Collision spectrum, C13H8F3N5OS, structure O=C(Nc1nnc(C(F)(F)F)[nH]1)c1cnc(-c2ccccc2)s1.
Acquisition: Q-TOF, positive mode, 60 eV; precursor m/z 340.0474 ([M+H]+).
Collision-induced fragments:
mz,intensity,formula
69.008,10,
77.039,12,C6H5+
91.010,17,
91.055,7,
104.050,38,
121.011,22,
159.012,88,C4HF2N4O+
160.021,17,C9H6NS+
162.038,100,C9H8NS+
164.032,3,
179.019,19,
CCS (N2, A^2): 172.8
